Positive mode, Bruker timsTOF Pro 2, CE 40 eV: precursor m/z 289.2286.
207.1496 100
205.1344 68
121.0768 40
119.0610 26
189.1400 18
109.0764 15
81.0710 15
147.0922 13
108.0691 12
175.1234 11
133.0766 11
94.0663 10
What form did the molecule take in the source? [M+H]+
Monoisotopic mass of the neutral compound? 288.2202
Which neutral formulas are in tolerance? C15H29FN2O2 (+0.1 ppm), C16H33O2P (-1.7 ppm), C18H28N2O (+4.0 ppm), C15H32N2OS (-7.7 ppm), C11H25FN8 (+9.4 ppm); 6 CHNOPSFCl formulas within 10 ppm
Which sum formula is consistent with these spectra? C18H28N2O
Fragmentation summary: 207.1496 C12H19N2O+; 205.1344 C12H17N2O+; 189.1400 C12H17N2+; 121.0768 C7H9N2+; 119.0610 C7H7N2+
Anyone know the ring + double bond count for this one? 6
Which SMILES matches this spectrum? CC(Nc1ccccc1N1CCC(CO)CC1)C1CCC1
Can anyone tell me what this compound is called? (1-{2-[(1-cyclobutylethyl)amino]phenyl}piperidin-4-yl)methanol
